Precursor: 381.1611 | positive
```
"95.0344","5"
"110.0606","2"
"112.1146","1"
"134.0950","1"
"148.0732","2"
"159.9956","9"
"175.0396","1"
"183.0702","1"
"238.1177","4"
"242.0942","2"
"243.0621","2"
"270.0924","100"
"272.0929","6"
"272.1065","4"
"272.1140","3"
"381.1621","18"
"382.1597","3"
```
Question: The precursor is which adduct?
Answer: [M+Na]+
Question: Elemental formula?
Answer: C20H26N2O2S
Question: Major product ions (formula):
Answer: 270.0924 C14H17NNaOS+, 159.9956 C7H5NaOS+, 95.0344 C3H6NNaO+
Question: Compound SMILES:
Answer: o1nc(C)c(CSc2ccccc2C(=O)N2CCCCCCC2)c1C
Question: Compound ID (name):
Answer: 1-(2-{[(3,5-dimethyl-1,2-oxazol-4-yl)methyl]sulfanyl}benzoyl)azocane
Question: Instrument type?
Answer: Bruker timsTOF Pro 2
Question: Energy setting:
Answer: 40 eV
Question: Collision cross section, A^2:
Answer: 185.9
